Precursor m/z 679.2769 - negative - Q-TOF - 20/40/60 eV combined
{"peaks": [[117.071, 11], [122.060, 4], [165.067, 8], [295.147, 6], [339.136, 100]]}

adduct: [2M-H]-
formula: C19H20N2O4
name: (3S,4R)-1-(2-cyclopropyl-4-methyl-1,3-oxazole-5-carbonyl)-4-phenylpyrrolidine-3-carboxylic acid
smiles: Cc1nc(C2CC2)oc1C(=O)N1CC(C(=O)O)C(c2ccccc2)C1
